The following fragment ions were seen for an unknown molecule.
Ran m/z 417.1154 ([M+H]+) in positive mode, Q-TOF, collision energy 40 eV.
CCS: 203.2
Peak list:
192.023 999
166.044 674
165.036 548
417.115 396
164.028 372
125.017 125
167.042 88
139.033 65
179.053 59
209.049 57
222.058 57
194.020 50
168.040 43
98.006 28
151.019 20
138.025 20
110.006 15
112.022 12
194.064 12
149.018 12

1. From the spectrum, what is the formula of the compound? C20H21ClN4O2S
2. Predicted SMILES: Cn1cc(-c2ncc(C(=O)NCC3(c4cccc(Cl)c4)CCOCC3)s2)cn1
